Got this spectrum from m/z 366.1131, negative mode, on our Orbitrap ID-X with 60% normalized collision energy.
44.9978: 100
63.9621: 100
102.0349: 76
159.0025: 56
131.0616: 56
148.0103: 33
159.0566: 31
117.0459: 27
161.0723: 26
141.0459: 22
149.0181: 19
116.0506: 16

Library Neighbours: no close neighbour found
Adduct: [M+HCOO]-
Formula: C15H19N3O3S
Rdbe: 8
Smiles: N#Cc1ccc(S(=O)(=O)N2CCCC3CC32)c(NCCO)c1
